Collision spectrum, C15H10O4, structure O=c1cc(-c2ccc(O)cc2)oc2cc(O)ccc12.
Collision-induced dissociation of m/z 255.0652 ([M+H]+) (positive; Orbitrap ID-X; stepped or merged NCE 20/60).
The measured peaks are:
strong (>30%): 255.066 [C15H11O4+]
medium (5-30%): 68.997 81.033 91.054 119.049 [C8H7O+] 137.023 145.029 [C9H5O2+] 155.034
weak (<5%): 65.039 [C5H5+] 69.033 95.013 109.028 111.044 121.028 181.065 227.071 [C14H11O3+]
